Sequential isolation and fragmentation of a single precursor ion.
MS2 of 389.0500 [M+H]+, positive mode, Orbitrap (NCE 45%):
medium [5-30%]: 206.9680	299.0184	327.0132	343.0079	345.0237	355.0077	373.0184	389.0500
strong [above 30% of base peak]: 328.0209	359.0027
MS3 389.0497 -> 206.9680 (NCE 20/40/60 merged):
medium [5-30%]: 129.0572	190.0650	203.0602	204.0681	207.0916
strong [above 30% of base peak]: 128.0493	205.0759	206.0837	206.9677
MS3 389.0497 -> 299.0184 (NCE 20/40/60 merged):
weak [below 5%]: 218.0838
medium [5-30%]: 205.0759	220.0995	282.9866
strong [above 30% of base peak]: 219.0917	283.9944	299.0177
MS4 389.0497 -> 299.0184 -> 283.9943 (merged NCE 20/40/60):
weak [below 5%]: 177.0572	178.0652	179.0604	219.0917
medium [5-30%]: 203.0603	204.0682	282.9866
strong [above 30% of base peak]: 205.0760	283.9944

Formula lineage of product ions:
C18H18BrN2O3+ -(C9H12NO3)-> C9H6BrN+
C18H18BrN2O3+ -(C3H6O3)-> C15H12BrN2+ -(CH3)-> C14H9BrN2+
Formula: C18H17BrN2O3
What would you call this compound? SGC-GAK-1
Tentative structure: COc1c(OC)cc(Nc2ccnc3ccc(Br)cc23)cc1OC
